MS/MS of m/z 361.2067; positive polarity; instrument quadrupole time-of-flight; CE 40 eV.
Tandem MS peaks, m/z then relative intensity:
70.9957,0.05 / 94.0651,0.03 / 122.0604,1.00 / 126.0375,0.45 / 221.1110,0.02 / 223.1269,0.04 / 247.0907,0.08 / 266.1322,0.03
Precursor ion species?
[M+H]+
Assign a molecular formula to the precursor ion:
C19H29N4OS+
The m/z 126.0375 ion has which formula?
C6H8NS+
Elemental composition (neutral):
C19H28N4OS
From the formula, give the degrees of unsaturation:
8
Functional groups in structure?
amide; tertiary amine; piperidine; thiazole
Any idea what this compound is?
N-({1-[(2-ethyl-1,3-thiazol-4-yl)methyl]piperidin-4-yl}methyl)-1,3-dimethyl-1H-pyrrole-2-carboxamide
Identify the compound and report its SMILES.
CCc1nc(CN2CCC(CNC(=O)c3c(C)ccn3C)CC2)cs1
